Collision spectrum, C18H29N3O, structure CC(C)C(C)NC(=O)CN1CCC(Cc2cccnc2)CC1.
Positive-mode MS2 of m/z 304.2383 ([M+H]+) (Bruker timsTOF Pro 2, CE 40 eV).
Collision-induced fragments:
189.1394,"100" "C12H17N2+"
146.0974,"19" "C10H12N+"
92.0501,"6" "C6H6N+"
70.0656,"6" "C4H8N+"
96.0815,"3" "C6H10N+"
118.0660,"2" "C8H8N+"
CCS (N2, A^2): 186.5
